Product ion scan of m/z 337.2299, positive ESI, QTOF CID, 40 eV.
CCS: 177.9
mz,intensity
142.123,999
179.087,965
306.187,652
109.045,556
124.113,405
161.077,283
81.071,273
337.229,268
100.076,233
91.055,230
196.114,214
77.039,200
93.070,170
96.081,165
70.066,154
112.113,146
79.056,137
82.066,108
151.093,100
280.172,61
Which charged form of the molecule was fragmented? [M+H]+. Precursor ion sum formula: C19H30FN2O2+. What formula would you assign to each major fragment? 306.187 C18H25FNO2+; 179.087 C11H12FO+; 142.123 C8H16NO+. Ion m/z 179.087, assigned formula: C11H12FO+. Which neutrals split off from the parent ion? CH5N (methylamine) to 306.187. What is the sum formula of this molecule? C19H29FN2O2. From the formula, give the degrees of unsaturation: 6. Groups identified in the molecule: amide; alcohol; tertiary amine; benzene ring; piperidine; aryl fluoride. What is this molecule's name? 4-(3-fluorophenyl)-N-[4-(2-hydroxyethyl)-1-methylpiperidin-4-yl]-3-methylbutanamide. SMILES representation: CC(CC(=O)NC1(CCO)CCN(C)CC1)Cc1cccc(F)c1.
